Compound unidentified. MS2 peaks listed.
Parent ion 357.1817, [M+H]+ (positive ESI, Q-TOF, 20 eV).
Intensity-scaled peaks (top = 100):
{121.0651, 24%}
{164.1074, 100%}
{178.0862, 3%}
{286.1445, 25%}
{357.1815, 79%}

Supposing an [M+H]+ ion, M works out to 357.1817 - 1.0073 = 356.1744 Da.
58 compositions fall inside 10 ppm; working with C20H24N2O4 (+2.3 ppm; RDBE 10).
MS2 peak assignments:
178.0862 C10H12NO2+, loss of C10H13NO2
164.1074 C10H14NO+, loss of C10H11NO3
121.0651 C8H9O+, loss of C12H16N2O3
Everything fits N(C)(CC(=O)Nc1ccc2c(c1)OCCCO2)Cc1cccc(OC)c1, a C20H24N2O4 molecule.
